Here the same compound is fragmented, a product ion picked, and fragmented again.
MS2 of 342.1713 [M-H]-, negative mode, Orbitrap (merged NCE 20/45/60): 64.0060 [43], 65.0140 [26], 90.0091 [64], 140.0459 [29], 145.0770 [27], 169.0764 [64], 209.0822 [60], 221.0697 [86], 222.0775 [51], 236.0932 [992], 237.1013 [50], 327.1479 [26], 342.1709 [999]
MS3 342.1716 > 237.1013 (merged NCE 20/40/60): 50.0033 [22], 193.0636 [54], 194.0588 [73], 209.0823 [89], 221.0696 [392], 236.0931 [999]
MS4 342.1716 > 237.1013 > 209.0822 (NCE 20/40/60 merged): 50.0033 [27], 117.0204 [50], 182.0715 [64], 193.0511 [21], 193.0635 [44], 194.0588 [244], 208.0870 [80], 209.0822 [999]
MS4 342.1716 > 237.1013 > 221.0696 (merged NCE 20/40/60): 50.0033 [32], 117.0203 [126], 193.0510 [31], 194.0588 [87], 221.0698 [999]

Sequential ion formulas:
C21H20N5- -(C8H9)-> C13H11N5- -(CH2N)-> C12H9N4-
C21H20N5- -(C8H9)-> C13H11N5- -(CH4)-> C12H7N5-
Which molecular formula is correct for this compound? C21H21N5. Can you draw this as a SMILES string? CCc1ccc(Nc2ncnc3c2cnn3Cc2ccc(C)cc2)cc1.
